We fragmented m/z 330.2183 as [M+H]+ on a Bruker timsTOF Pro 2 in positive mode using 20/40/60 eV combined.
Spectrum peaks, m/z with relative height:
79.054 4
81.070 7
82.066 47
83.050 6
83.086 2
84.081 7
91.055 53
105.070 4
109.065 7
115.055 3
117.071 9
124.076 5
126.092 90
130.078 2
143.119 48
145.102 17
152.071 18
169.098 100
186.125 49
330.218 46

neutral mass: 329.2103
precursor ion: C19H28N3O2+
formula: C19H27N3O2
rdbe: 8
groups: amide; urea; benzene ring; piperidine
smiles: NC(=O)CC1CCN(C(=O)NC(Cc2ccccc2)C2CC2)CC1
name: 4-(carbamoylmethyl)-N-(1-cyclopropyl-2-phenylethyl)piperidine-1-carboxamide
